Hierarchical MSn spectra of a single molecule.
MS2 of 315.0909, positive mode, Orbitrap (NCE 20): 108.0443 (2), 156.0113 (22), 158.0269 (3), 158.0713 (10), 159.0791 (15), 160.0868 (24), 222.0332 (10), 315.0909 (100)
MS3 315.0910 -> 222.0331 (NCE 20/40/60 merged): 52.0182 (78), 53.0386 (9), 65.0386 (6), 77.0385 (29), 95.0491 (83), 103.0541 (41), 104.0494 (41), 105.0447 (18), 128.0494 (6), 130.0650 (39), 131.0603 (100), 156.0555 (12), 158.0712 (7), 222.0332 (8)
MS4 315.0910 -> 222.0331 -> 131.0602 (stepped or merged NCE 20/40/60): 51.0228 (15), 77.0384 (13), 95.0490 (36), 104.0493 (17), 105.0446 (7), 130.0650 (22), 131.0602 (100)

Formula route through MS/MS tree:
C15H15N4O2S+ -(C6H7N)-> C9H8N3O2S+
Selected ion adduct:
[M+H]+
What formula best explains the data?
C15H14N4O2S
How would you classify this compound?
Azoles / Pyrazoles
Structure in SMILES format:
Nc1ccc(S(=O)(=O)Nc2ccnn2-c2ccccc2)cc1
What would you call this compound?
sulfaphenazole
